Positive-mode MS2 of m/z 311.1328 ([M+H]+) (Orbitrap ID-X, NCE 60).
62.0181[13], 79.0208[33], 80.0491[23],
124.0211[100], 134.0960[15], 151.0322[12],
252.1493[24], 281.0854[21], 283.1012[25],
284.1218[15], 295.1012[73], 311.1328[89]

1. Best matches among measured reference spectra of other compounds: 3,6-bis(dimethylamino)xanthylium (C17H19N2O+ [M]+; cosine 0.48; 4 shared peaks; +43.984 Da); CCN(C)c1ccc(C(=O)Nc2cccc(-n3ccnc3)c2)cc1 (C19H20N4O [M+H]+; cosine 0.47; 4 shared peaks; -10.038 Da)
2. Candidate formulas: C17H18N4S (+1.0 ppm), C9H19F5N4S (+1.5 ppm), C16H20ClFN2O (+2.3 ppm), C15H20FN2O2P (+2.8 ppm); 19 CHNOPSFCl formulas within 5 ppm
3. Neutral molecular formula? C17H18N4S
4. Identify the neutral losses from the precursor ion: C2H4 (ethylene) to 283.1012
5. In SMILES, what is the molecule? CCc1nc(Nc2nc3ccccc3s2)nc2c1CCCC2
